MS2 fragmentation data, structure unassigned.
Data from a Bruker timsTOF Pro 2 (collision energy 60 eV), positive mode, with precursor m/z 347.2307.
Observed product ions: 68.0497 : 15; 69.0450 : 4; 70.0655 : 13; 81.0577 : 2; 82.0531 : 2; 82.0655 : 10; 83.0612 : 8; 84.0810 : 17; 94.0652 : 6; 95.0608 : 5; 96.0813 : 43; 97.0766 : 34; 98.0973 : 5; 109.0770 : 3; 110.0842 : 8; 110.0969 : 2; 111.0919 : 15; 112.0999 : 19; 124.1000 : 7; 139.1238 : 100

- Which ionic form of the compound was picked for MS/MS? [M+H]+
- Formula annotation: C16H26N8O
- Which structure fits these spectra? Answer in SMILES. C(C)c1noc(C(C)N2CCN(C(C)c3nnnn3C3CC3)CC2)n1
